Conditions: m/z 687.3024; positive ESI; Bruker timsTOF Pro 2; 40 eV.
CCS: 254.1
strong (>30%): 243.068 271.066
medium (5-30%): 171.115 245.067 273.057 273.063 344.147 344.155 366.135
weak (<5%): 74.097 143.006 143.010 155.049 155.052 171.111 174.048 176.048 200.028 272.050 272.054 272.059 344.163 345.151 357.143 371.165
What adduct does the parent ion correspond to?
[2M+H]+
Identify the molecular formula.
C16H23ClFN3O2
Annotated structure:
CCC(C)NC(=O)C(C)NC(=O)N(C)Cc1ccc(Cl)c(F)c1
